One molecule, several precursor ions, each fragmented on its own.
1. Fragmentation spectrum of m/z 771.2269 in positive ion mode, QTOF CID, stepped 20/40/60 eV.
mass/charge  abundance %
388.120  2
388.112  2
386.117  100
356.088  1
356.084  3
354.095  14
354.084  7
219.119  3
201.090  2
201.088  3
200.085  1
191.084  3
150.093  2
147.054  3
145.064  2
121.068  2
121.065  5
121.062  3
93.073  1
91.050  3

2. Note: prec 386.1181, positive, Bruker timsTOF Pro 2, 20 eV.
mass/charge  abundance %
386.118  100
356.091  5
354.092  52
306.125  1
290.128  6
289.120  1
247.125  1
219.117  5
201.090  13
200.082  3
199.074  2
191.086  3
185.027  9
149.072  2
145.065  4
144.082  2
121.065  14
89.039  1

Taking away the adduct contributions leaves 385.1098 from 771.2269 as [2M+H]+; 385.1108 from 386.1181 as [M+H]+.
Candidate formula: C19H19N3O4S. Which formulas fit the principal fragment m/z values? from the [M+H]+ precursor, 354.092 C18H16N3O3S+; 200.082 C11H10N3O+; 185.027 C8H9O3S+; 121.065 C8H9O+. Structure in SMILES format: COCc1cccc(S(=O)(=O)Nc2nnc(-c3ccc4c(c3)CCC4)o2)c1. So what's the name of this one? N-[5-(2,3-dihydro-1H-inden-5-yl)-1,3,4-oxadiazol-2-yl]-3-(methoxymethyl)benzene-1-sulfonamide.
